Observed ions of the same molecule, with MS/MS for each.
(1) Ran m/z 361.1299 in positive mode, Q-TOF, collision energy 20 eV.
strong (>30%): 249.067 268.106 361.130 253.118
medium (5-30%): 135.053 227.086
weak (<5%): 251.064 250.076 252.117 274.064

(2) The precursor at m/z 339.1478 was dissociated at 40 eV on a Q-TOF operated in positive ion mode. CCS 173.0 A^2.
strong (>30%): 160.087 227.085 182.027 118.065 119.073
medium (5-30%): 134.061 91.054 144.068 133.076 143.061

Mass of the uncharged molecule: 338.1407 from 361.1299 as [M+Na]+, 338.1405 from 339.1478 as [M+H]+.
Determine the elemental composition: C15H22N4O3S
Which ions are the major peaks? from the [M+Na]+ precursor, 249.067 C10H14N2NaO2S+, 135.053 C5H8N2NaO+
Molecule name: N,N,2-trimethyl-5-{[(5-propyl-1,2,4-oxadiazol-3-yl)methyl]amino}benzene-1-sulfonamide
Proposed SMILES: CCCc1nc(CNc2ccc(C)c(S(=O)(=O)N(C)C)c2)no1
